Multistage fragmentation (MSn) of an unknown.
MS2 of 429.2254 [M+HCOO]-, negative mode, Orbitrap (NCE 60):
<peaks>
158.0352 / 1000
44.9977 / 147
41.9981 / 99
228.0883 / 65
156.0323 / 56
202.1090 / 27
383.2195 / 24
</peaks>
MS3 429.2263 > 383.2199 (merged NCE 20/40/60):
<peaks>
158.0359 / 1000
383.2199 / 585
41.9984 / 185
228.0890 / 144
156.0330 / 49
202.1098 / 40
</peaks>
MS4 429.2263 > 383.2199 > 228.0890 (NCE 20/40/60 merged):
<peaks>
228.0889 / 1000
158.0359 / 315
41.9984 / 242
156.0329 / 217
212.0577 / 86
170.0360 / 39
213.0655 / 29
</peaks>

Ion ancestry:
C21H29N6O4- -(CH2O2)-> C20H27N6O2- -(C9H17NO)-> C11H10N5O-
formula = C20H28N6O2
smiles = N(C(=O)N1CCC(C2CCOCC2)C1)c1cccc(-n2cnc(N(C)C)n2)c1
